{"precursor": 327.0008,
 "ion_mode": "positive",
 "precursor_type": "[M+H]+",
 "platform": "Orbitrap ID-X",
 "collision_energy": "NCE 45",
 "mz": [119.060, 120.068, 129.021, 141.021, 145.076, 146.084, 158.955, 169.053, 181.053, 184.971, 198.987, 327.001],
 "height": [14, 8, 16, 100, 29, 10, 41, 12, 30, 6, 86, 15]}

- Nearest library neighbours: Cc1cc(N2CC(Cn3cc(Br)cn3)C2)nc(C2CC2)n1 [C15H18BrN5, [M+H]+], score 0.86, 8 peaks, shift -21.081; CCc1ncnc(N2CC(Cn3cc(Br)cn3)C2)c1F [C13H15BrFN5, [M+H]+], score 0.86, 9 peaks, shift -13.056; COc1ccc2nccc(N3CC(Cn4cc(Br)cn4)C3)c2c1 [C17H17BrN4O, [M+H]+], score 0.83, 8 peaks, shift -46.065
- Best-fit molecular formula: C12H12BrClN4
- Identify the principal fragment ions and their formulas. 198.987 C7H8BrN2+; 181.053 C9H10ClN2+; 169.053 C8H10ClN2+; 158.955 C4H4BrN2+; 145.076 C9H9N2+; 141.021 C6H6ClN2+; 129.021 C5H6ClN2+; 119.060 C7H7N2+
- Structure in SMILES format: Clc1cnccc1N1CC(Cn2cc(Br)cn2)C1
